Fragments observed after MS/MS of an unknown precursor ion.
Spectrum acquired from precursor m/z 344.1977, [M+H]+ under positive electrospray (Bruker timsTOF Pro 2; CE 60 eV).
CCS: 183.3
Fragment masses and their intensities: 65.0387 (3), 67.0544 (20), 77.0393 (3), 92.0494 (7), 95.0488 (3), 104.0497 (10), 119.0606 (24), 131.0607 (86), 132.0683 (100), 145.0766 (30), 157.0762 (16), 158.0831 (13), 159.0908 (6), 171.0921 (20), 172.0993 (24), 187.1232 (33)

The [M+H]+ assignment implies a neutral mass of 344.1977 - 1.0073 = 343.1904 Da.
Formula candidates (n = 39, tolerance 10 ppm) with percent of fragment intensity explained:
C17H30NO4P -2.4 ppm, 100%
C19H25N3O3 +2.4 ppm, 100%
C18H30ClNO3 -2.9 ppm, 98%
C17H22FN7 -4.8 ppm, 100%
Although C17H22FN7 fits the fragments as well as C19H25N3O3 does, the formula is C19H25N3O3 (+2.4 ppm, RDBE 9).
My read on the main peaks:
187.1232 C12H15N2+, loss of C7H11NO3
172.0993 C11H12N2+, loss of C8H14NO3
171.0921 C11H11N2+, loss of C8H15NO3
158.0831 C7H12NO3+, loss of C12H14N2
157.0762 C10H9N2+, loss of C9H17NO3
132.0683 C8H8N2+, loss of C11H18NO3
131.0607 C8H7N2+, loss of C11H19NO3
119.0606 C7H7N2+, loss of C12H19NO3
67.0544 C5H7+, loss of C14H19N3O3
With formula C19H25N3O3, the structure that explains the spectrum is CCC(C)C(NC(=O)C1CCC(C(=O)O)C1)c1nc2ccccc2[nH]1.
A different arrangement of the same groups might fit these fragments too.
